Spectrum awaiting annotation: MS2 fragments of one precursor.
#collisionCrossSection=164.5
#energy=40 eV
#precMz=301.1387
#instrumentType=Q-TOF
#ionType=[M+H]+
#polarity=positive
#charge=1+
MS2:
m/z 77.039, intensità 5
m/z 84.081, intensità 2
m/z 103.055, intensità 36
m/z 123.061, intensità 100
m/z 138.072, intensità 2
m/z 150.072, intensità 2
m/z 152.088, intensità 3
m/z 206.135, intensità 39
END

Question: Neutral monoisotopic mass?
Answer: 300.1308
Question: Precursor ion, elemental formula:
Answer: C14H22FN2O2S+
Question: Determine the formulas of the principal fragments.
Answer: 206.135 C13H17FN+; 123.061 C8H8F+; 77.039 C6H5+
Question: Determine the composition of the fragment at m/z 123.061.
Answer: C8H8F+
Question: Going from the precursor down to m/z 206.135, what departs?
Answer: CH5NO2S
Question: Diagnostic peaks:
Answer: 84.081 = tetrahydropyridinium (piperidine type), 77.039 = phenyl
Question: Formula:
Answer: C14H21FN2O2S
Question: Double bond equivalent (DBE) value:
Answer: 5
Question: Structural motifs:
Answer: tertiary amine, sulfonamide, benzene ring, piperidine, aryl fluoride
Question: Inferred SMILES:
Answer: Fc1ccccc1CCN1CCC(NS(C)(=O)=O)CC1
Question: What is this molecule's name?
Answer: N-{1-[2-(2-fluorophenyl)ethyl]piperidin-4-yl}methanesulfonamide
